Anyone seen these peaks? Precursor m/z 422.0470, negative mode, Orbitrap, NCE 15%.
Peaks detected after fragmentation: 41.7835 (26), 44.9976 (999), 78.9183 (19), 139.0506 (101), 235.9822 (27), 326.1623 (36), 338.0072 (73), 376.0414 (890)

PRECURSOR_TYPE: [M+HCOO]-. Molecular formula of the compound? C15H16BrN5O2. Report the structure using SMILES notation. CN1CCC(NC(=O)Nc2cnn(-c3ccccc3Br)c2)C1=O.
